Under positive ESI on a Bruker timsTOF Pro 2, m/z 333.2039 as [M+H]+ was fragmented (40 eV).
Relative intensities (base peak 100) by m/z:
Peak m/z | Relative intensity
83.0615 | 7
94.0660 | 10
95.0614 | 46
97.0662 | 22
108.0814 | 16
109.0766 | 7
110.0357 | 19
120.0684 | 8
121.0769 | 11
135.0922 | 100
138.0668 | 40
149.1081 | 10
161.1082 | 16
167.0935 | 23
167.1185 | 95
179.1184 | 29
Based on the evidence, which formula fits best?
C16H24N6O2
Translate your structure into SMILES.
CCn1nnc(C)c1C(=O)NCC1CCCOC1c1cnn(C)c1
